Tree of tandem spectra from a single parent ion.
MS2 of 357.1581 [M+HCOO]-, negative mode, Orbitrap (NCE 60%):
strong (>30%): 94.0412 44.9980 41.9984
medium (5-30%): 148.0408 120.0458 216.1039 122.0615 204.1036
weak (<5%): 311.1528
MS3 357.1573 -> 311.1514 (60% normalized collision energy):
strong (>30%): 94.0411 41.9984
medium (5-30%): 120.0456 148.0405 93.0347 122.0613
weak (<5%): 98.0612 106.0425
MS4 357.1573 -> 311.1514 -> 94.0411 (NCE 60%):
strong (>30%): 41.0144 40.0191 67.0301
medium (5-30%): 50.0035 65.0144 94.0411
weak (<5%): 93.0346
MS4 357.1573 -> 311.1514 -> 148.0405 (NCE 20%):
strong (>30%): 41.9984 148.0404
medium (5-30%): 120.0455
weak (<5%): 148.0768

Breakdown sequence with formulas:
C18H21N4O4- -(CH2O2)-> C17H19N4O2- -(C13H15NO2)-> C4H4N3-
C18H21N4O4- -(CH2O2)-> C17H19N4O2- -(C9H13N3)-> C8H6NO2-
{"formula": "C17H20N4O2", "smiles": "Oc1cccc(CNC(=O)C2CCN(c3cnccn3)CC2)c1"}
